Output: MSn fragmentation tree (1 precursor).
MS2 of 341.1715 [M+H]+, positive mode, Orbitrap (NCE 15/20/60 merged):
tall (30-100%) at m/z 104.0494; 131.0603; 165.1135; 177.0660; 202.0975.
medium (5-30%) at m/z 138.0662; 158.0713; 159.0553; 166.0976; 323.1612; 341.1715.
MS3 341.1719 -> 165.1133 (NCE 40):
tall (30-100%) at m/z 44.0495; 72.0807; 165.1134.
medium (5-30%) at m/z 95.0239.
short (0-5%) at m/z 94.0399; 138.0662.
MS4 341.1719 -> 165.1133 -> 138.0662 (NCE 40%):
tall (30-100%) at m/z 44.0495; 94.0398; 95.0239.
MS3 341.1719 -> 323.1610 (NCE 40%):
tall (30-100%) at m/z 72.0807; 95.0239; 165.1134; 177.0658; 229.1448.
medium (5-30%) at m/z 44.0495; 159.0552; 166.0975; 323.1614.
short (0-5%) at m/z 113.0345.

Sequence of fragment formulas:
C17H21N6O2+ -(C9H8N2O2)-> C8H13N4+
C17H21N6O2+ -(H2O)-> C17H19N6O+
Q: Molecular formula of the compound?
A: C17H20N6O2
Q: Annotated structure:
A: CCN(CCNC(=O)c1ccn[nH]1)C(=O)c1cc(C)cc2cn[nH]c12
